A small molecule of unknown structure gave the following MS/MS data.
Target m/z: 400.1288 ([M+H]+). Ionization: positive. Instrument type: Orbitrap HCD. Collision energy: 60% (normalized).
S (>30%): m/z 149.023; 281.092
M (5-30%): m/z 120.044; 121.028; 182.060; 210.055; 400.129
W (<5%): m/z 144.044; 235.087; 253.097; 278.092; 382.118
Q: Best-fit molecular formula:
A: C23H17N3O4
Q: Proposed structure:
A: Cc1nc2ccccc2c(=O)n1-c1cccc(NC(=O)c2ccc3c(c2)OCO3)c1
